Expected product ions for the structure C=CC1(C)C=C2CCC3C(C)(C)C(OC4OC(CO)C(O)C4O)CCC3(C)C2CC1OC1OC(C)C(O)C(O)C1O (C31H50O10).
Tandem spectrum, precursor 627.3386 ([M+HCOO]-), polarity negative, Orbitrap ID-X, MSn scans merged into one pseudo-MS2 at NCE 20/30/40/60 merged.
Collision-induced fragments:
ABUNDANT:
44.9979	131.0346	627.3371
LESS ABUNDANT:
59.0136	581.3335	101.0242
LOW ABUNDANCE:
55.0188	41.0032
